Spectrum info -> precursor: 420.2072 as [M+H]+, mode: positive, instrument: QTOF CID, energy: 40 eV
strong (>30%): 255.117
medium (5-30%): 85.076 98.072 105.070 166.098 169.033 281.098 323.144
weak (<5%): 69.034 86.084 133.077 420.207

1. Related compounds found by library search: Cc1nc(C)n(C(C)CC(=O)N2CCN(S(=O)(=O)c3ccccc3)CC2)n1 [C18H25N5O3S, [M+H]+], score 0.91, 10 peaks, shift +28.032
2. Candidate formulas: C20H29N5O3S (+1.9 ppm), C16H34FNO8S (+2.4 ppm), C15H30ClN9OS (+4.0 ppm), C15H34ClN3O8 (-8.4 ppm); 108 CHNOPSFCl formulas within 10 ppm
3. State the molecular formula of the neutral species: C20H29N5O3S
4. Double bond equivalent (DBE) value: 9
5. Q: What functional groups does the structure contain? amide; sulfonamide; benzene ring; piperazine
6. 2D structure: Cc1nc(C)n(C(C)CC(=O)N2CCN(S(=O)(=O)c3ccc(C)c(C)c3)CC2)n1
